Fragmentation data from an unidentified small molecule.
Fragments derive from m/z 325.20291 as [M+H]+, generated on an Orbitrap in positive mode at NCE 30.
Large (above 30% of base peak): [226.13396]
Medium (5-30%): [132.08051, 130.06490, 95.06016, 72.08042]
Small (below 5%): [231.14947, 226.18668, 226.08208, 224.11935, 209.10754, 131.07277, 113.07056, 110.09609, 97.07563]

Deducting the [M+H]+ adduct from the precursor gives 325.20291 - 1.0073 = 324.1956 Da.
With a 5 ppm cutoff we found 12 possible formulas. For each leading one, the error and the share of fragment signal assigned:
C16H25FN4O2 -1.6 ppm, 30%
C19H24N4O +1.9 ppm, 99%
C9H22F2N10O +3.2 ppm, 85%
C11H28N6O3S +3.9 ppm, 79%
Formula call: C19H24N4O | +1.9 ppm | RDBE 10
Diagnostic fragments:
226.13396 C14H16N3+, loss of C5H9NO
132.08051 C9H10N+, loss of C10H15N3O
130.06490 C9H8N+, loss of C10H17N3O
95.06016 C5H7N2+, loss of C14H18N2O
72.08042 C4H10N+, loss of C15H15N3O
Product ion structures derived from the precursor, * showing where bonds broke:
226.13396 *C1Cc2ccccc2CN1Cc1cc(C)[nH]n1
132.08051 *C1Cc2ccccc2CN1*
130.06490 *C1Cc2ccccc2CN1*
95.06016 *Cc1cc(C)[nH]n1
Formula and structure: C19H24N4O; C1CCN(C(=O)C2Cc3ccccc3CN2Cc2cc(C)[nH]n2)C1
